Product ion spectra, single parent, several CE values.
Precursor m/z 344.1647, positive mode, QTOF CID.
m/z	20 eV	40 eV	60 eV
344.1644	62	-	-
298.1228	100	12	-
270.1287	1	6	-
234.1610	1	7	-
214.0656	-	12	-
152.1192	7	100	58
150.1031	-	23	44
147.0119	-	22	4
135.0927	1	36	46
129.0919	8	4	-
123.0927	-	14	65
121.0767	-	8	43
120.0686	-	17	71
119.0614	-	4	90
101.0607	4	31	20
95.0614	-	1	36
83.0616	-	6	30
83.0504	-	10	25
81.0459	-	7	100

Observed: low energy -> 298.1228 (C13H20N3O3S+) base peak; high energy -> 81.0459 (C4H5N2+) base peak.
What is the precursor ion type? [M+H]+. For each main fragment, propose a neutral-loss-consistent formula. 298.1228 C13H20N3O3S+, 214.0656 C8H12N3O2S+, 152.1192 C8H14N3+, 150.1031 C8H12N3+, 147.0119 C5H7O3S+, 135.0927 C8H11N2+, 123.0927 C7H11N2+, 121.0767 C7H9N2+. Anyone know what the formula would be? C15H25N3O4S. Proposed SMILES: CCOC(=O)CCCCS(=O)(=O)N1CCCC(c2ccn[nH]2)C1.
